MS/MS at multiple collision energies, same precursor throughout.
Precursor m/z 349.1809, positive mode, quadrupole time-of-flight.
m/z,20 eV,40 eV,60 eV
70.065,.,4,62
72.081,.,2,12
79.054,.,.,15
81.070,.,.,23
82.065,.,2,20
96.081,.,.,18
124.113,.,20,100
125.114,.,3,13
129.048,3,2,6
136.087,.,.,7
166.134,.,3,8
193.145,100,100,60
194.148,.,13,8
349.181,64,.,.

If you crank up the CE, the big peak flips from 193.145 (C10H17N4+) to 124.113 (C8H14N+).
What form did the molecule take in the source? [M+H]+
Formula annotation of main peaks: 193.145 C10H17N4+; 124.113 C8H14N+; 96.081 C6H10N+; 82.065 C5H8N+; 81.070 C6H9+; 79.054 C6H7+; 72.081 C4H10N+; 70.065 C4H8N+
Best-fit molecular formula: C16H24N6OS
Structure, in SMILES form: Cc1nc(NC(=O)C(C)N2CCCC(Cn3cncn3)C2)sc1C
Which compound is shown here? N-(4,5-dimethyl-1,3-thiazol-2-yl)-2-{3-[(1H-1,2,4-triazol-1-yl)methyl]piperidin-1-yl}propanamide
